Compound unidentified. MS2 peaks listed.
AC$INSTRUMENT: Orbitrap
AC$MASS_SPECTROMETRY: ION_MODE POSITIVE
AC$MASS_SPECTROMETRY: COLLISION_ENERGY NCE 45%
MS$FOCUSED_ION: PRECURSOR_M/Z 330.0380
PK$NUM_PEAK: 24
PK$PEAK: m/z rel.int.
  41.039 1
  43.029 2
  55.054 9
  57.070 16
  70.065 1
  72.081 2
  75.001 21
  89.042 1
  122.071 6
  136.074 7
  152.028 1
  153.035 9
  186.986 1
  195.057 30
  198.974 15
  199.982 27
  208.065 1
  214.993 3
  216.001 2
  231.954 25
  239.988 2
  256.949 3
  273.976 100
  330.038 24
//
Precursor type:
[M+H]+
Can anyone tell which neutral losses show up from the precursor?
C4H8 (butene) to 273.976
Suggest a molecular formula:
C11H16BrN5S
Q: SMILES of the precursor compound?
Cc1c(Br)c(-c2nnc(NCC(C)C)s2)nn1C
